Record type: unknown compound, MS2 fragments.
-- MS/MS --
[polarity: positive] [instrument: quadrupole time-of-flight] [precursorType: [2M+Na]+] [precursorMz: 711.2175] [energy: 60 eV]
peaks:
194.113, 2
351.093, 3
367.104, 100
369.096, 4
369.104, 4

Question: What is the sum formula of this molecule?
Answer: C15H21ClN2O5
Question: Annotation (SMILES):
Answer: CCOc1c(Cl)cc(C(=O)NC(C)(COC)C(N)=O)cc1OC
